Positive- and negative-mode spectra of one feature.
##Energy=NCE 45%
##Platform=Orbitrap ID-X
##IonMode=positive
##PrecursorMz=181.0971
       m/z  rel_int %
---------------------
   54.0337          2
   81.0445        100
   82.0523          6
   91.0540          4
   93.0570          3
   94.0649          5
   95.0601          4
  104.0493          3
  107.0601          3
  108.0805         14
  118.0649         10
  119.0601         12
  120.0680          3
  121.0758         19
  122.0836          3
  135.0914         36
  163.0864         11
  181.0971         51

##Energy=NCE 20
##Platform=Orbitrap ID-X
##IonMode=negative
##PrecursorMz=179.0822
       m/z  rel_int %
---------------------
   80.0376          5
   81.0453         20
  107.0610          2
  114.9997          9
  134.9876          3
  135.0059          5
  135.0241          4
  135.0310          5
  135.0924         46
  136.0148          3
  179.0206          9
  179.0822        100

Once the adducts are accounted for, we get 180.0898 from 181.0971 as [M+H]+; 180.0895 from 179.0822 as [M-H]-.
1. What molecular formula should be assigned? C9H12N2O2
2. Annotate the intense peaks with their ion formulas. from the [M+H]+ precursor, 163.0864 C9H11N2O+, 135.0914 C8H11N2+, 121.0758 C7H9N2+, 119.0601 C7H7N2+, 81.0445 C4H5N2+
3. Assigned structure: O=C(O)CC1CCn2cncc2C1
